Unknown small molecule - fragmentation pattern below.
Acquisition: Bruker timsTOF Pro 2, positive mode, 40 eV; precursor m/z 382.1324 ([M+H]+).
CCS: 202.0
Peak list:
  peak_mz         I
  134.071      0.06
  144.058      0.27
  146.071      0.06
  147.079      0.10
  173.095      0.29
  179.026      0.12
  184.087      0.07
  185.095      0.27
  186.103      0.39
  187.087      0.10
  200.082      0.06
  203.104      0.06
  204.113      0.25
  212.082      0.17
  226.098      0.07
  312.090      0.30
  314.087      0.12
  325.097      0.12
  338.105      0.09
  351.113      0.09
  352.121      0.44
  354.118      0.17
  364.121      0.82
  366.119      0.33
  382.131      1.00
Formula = C21H20ClN3O2
Smiles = O=C(Nc1ccc2[nH]c(C3CCCO3)nc2c1)C1CC1c1ccccc1Cl
